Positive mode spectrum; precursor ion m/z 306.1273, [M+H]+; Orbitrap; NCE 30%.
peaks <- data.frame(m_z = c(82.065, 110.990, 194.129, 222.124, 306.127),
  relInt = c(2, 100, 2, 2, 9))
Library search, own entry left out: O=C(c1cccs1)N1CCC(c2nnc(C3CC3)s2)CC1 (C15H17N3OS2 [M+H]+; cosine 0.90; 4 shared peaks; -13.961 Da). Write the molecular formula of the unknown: C15H19N3O2S. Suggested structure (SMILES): CC(C)c1nnc(C2CCN(C(=O)c3ccsc3)CC2)o1.
